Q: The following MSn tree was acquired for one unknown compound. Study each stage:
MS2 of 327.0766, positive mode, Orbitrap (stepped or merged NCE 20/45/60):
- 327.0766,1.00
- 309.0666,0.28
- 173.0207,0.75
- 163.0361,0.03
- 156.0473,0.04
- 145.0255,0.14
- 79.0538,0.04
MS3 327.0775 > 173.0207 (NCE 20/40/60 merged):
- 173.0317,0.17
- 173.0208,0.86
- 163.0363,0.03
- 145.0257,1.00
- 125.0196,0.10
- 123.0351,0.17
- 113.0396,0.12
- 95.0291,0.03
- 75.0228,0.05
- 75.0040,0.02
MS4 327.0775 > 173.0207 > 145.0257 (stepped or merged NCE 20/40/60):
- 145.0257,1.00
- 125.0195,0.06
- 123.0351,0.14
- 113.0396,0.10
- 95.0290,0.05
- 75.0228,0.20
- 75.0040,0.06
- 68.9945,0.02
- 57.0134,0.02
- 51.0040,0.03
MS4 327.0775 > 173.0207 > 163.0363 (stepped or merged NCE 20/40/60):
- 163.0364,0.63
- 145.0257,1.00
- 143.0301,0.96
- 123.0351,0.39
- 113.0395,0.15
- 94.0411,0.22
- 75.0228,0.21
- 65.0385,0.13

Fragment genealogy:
C15H14F3N2OS+ -(C7H10N2S)-> C8H4F3O+ -(CO)-> C7H4F3+
Precursor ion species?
[M+H]+
Which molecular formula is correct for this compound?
C15H13F3N2OS
Write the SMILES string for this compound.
O=C(Nc1nc2c(s1)CCCC2)c1cccc(C(F)(F)F)c1
